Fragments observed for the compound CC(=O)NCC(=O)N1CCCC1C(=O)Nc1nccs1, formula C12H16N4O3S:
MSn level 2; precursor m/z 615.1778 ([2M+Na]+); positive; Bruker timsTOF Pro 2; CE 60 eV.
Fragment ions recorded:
**S 30-100%** 319.084 [C12H16N4NaO3S+]
**W 0-5%** 222.035, 192.080, 222.027
CCS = 222.9
